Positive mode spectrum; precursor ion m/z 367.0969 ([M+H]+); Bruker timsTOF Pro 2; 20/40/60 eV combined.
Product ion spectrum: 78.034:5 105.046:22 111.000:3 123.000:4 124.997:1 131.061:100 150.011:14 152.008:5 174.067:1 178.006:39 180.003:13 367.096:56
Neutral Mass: 366.0884
Precursor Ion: C19H16ClN4O2+
Formula: C19H15ClN4O2
Smiles: c12ccccn1cc(CNC(=O)c1c(-c3ccccc3Cl)noc1C)n2
Name: 3-(2-chlorophenyl)-N-({imidazo[1,2-a]pyridin-2-yl}methyl)-5-methyl-1,2-oxazole-4-carboxamide
